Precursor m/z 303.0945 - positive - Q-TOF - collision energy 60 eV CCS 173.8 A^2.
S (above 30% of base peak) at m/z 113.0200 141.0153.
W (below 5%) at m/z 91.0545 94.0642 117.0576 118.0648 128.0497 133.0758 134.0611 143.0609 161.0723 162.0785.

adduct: [M+H]+
formula: C16H12F2N2O2
smiles: O=C1CCc2cc(NC(=O)c3ccc(F)cc3F)ccc2N1
name: 2,4-difluoro-N-(2-oxo-1,2,3,4-tetrahydroquinolin-6-yl)benzamide
